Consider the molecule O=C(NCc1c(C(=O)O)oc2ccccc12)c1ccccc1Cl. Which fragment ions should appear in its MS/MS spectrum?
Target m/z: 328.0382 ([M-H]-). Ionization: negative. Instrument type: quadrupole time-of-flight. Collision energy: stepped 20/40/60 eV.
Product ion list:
+++, > 30 %: 172.040 [C10H6NO2-] 284.049 [C16H11ClNO2-]
++, 5–30 %: 117.034 [C8H5O-]
+, ≤ 5 %: 111.001 [C6H4Cl-]
CCS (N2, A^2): 244.9
